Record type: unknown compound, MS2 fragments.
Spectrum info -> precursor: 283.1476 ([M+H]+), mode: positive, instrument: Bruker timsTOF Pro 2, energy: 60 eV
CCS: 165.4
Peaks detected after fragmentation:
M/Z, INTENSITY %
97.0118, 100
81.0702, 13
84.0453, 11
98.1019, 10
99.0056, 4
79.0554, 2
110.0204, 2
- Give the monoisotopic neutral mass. 282.1402
- Give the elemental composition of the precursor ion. C14H23N2O2S+
- Can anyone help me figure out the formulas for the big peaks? 97.0118 C5H5S+; 84.0453 C4H6NO+; 81.0702 C6H9+
- formula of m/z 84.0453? C4H6NO+
- Which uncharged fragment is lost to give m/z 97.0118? C9H18N2O2
- Predicted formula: C14H22N2O2S
- double_bond_equivalents: 5
- Structural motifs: urea; morpholine; thiophene
- SMILES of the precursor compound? C1(C)CN(C(=O)NC(C)Cc2ccsc2)CC(C)O1
